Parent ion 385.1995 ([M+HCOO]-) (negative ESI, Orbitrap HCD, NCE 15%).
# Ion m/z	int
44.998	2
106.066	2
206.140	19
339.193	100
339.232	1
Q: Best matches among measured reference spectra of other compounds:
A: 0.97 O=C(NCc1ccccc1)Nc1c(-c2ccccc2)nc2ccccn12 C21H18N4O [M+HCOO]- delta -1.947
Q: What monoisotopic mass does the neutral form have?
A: 340.2012
Q: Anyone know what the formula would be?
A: C18H24N6O
Q: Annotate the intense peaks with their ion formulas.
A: 339.193 C18H23N6O-
Q: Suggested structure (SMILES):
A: c1c(N2CCN(C(=O)Nc3cccc(C)c3)CC2)cnnc1N(C)C
